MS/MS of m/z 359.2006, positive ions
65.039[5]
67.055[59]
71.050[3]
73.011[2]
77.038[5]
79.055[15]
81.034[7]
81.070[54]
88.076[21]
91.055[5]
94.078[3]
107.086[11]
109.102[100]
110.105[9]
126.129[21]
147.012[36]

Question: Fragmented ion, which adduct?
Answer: [M+H]+
Question: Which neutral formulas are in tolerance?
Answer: C25H26O2 (+0.1 ppm), C15H24F2N6O2 (+1.2 ppm), C17H30N2O4S (+1.9 ppm), C13H29F2N4O3P (-3.4 ppm), C17H31ClN4S (-6.9 ppm); 53 CHNOPSFCl formulas within 10 ppm
Question: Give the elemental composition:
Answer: C17H30N2O4S
Question: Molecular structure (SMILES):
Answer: CCCC(=O)NCC1CCC(CNC(=O)C2CCCS2(=O)=O)CC1
Question: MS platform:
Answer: Bruker timsTOF Pro 2
Question: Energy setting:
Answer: 60 eV
Question: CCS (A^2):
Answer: 181.4
